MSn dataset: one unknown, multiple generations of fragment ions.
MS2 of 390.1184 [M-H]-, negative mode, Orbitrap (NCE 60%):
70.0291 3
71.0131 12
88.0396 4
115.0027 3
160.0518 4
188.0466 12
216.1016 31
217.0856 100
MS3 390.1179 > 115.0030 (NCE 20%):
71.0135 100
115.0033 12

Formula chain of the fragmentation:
C19H20NO8- -(C15H17NO4)-> C4H3O4-
Question: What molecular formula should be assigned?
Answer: C19H21NO8
Question: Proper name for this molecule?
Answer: EiM07-16913
Question: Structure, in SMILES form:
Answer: CCCc1cc(=O)oc2c(C)c(OCC(=O)NC(CC(=O)O)C(=O)O)ccc12
